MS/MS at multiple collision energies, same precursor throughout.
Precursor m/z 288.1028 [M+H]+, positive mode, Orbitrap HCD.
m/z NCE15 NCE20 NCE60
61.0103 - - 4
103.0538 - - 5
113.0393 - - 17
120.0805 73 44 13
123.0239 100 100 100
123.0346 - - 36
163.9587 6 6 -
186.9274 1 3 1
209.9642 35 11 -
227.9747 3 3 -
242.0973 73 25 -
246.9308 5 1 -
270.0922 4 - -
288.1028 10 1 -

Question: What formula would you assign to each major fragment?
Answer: 242.0973 C15H13FNO+, 123.0239 C7H4FO+, 120.0805 C8H10N+
Question: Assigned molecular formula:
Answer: C16H14FNO3
Question: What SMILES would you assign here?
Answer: O=C(NC(Cc1ccccc1)C(=O)O)c1ccc(F)cc1
